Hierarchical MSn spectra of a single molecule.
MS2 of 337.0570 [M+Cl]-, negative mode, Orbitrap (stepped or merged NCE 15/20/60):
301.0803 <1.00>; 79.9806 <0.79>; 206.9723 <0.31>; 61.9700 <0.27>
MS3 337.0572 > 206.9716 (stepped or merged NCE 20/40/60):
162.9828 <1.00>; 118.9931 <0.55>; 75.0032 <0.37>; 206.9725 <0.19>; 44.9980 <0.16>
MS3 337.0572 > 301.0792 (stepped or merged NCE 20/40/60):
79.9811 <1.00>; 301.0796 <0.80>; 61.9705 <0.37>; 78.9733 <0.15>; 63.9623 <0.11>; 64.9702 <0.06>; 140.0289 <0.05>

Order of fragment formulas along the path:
C11H18ClN4O2S2- -(ClH)-> C11H17N4O2S2-
formula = C11H18N4O2S2
name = [1-(3-cyclopropyl-1,2,4-thiadiazol-5-yl)piperidin-3-yl]methanesulfonamide
smiles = NS(=O)(=O)CC1CCCN(c2nc(C3CC3)ns2)C1
